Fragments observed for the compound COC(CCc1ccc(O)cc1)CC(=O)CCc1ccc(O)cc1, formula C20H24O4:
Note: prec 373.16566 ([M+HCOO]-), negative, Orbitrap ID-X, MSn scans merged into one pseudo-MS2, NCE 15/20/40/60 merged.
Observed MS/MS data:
strong (>30%): 165.05551 83.05015 327.15883 105.03457
medium (5-30%): 123.04514 93.03451 41.00312 149.02443
